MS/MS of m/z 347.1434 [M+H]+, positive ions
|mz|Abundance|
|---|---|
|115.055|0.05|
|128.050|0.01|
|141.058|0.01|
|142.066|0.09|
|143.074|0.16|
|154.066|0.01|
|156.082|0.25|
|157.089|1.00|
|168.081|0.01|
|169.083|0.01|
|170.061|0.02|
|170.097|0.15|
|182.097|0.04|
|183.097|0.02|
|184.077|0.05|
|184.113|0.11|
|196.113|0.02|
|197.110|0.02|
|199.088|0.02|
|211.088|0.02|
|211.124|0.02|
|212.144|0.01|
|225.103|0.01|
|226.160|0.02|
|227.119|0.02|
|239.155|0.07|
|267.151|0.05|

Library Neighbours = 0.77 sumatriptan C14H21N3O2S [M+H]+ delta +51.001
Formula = C18H22N2O3S
Precursor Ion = C18H23N2O3S+
Fragments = 267.151 C17H19N2O+, 239.155 C16H19N2+, 184.077 C12H10NO+, 143.074 C10H9N+, 142.066 C10H8N+
Smiles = Cc1ccc2cc(C(=O)N3CCCCC3CS(C)(=O)=O)ccc2n1
Instrument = Bruker timsTOF Pro 2
Collision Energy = 60 eV
Ccs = 183.4
